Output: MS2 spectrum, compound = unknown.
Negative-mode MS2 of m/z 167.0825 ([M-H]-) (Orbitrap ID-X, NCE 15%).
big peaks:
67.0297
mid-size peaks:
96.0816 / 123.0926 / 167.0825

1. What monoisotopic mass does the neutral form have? 168.0899
2. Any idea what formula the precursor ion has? C8H11N2O2-
3. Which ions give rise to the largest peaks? 123.0926 C7H11N2-; 67.0297 C3H3N2-
4. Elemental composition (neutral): C8H12N2O2
5. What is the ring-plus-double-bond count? 4
6. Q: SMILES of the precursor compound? CCC(C)n1nccc1C(=O)O
